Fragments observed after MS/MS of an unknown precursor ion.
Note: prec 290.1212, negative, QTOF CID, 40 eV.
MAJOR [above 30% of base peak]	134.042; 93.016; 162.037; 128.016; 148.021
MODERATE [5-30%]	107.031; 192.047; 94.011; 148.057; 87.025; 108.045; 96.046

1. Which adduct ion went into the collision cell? [M-H]-
2. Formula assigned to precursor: C13H18F2NO4-
3. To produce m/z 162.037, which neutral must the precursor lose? C7H12O2
4. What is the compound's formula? C13H19F2NO4
5. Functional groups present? lactone, amide, alcohol
6. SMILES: O1CCC(C)(NC(=O)C(F)(F)C2(O)CCCCC2)C1=O
